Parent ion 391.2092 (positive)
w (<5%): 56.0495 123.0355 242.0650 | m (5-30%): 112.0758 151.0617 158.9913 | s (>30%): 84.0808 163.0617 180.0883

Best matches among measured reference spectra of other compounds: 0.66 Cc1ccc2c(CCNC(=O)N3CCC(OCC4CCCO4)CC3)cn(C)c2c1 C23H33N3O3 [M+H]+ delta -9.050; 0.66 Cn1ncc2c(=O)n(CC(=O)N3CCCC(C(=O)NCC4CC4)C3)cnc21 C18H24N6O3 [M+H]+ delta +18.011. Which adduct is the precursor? [M+H]+. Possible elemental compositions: C18H26N6O4 (+0.9 ppm), C12H32Cl2N8O2 (-1.5 ppm), C21H25F3N4 (-3.1 ppm), C16H31N4O5P (-3.3 ppm); 38 CHNOPSFCl formulas within 5 ppm. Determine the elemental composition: C18H26N6O4. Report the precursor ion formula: C18H27N6O4+. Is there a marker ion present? 84.0808 = tetrahydropyridinium (piperidine type). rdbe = 9. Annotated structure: COc1ccc2nnc(CNC(=O)C3CCCN(C(=O)OC(C)(C)C)C3)n2n1. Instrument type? Orbitrap ID-X. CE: NCE 60.
